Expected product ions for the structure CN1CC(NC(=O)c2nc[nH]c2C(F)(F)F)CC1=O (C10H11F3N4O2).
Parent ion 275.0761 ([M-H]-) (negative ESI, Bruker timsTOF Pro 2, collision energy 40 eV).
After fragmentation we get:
  Masse 135.017 Int. 17 [C4H2F3N2-]
  Masse 138.011 Int. 100 [C5HFN3O-]
  Masse 178.042 Int. 6 [C8H5FN3O-]
  Masse 187.063 Int. 3 [C9H7N4O-]
  Masse 200.034 Int. 4
  Masse 215.057 Int. 2 [C10H7N4O2-]
